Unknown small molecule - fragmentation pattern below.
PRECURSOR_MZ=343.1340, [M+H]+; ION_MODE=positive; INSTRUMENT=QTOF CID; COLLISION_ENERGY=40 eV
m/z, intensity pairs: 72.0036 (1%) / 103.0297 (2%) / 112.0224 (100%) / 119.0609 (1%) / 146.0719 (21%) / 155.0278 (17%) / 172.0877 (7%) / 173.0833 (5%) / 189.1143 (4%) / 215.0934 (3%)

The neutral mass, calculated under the [M+H]+ assumption, is 343.1340 - 1.0073 = 342.1267 Da.
Mass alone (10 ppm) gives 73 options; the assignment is C16H18N6OS, error +1.3 ppm, RDBE 11.
Breaking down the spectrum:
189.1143 C10H13N4+, loss of C6H6N2OS
173.0833 C9H9N4+, loss of C7H10N2OS
172.0877 C10H10N3+, loss of C6H9N3OS
155.0278 C6H7N2OS+, loss of C10H12N4
146.0719 C8H8N3+, loss of C8H11N3OS
112.0224 C5H6NS+, loss of C11H13N5O
Substructure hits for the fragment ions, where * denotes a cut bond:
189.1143 *N1CCN(c2cc(C#N)ccn2)CC1
172.0877 *CCN(CC*)c1cc(C#N)ccn1
155.0278 *C(=O)NCc1nc(C)cs1
112.0224 *Cc1nc(C)cs1
Top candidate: 4-(4-cyanopyridin-2-yl)-N-[(4-methyl-1,3-thiazol-2-yl)methyl]piperazine-1-carboxamide, C16H18N6OS, SMILES Cc1csc(CNC(=O)N2CCN(c3cc(C#N)ccn3)CC2)n1
